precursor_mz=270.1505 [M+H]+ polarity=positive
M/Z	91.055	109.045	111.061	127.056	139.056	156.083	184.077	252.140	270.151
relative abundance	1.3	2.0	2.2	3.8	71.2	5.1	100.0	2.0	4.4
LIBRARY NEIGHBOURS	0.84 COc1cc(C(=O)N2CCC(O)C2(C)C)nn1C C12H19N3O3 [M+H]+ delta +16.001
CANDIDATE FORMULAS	C14H20FNO3 (+1.9 ppm), C12H22F3NS (+2.7 ppm), C14H23NO2S (-6.4 ppm), C9H23N3O4S (+8.5 ppm); 16 CHNOPSFCl formulas within 10 ppm
FORMULA	C14H20FNO3
SMILES	CCC(C)(CO)NC(=O)COc1cc(C)ccc1F
NAME	2-(2-fluoro-5-methylphenoxy)-N-(1-hydroxy-2-methylbutan-2-yl)acetamide
INSTRUMENT	Bruker timsTOF Pro 2
COLLISION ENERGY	20 eV
CCS	162.4
